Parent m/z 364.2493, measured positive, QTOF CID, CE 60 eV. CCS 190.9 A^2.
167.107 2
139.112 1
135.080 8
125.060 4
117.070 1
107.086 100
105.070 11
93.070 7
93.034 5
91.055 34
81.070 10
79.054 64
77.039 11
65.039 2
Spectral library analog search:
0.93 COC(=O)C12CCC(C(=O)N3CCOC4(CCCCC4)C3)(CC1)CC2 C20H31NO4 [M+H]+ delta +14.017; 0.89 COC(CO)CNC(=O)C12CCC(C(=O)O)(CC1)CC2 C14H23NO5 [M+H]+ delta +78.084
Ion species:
[M+H]+
Which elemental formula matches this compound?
C21H33NO4
What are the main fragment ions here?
135.080 C9H11O+; 107.086 C8H11+; 105.070 C8H9+; 93.070 C7H9+; 91.055 C7H7+; 81.070 C6H9+; 79.054 C6H7+; 77.039 C6H5+
Loss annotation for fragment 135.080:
C12H23NO3
Groups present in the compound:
ester, amide, methoxy, morpholine
Compound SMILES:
COC(=O)C12CCC(C(=O)N3CC(C)(C)OC4(CCCC4)C3)(CC1)CC2
